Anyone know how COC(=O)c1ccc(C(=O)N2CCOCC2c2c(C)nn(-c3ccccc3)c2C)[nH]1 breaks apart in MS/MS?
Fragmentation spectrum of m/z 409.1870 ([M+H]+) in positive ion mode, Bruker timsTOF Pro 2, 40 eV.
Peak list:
moz = 258.160, height = 100, id = C15H20N3O+; moz = 215.119, height = 26, id = C13H15N2O+; moz = 163.051, height = 24, id = C8H7N2O2+; moz = 120.009, height = 19, id = C6H2NO2+; moz = 205.062, height = 12, id = C10H9N2O3+; moz = 173.109, height = 10, id = C11H13N2+; moz = 152.036, height = 4, id = C7H6NO3+; moz = 86.061, height = 4, id = C4H8NO+; moz = 119.026, height = 3, id = C6H3N2O+; moz = 377.161, height = 3, id = C21H21N4O3+; moz = 199.124, height = 2, id = C13H15N2+
CCS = 204.9
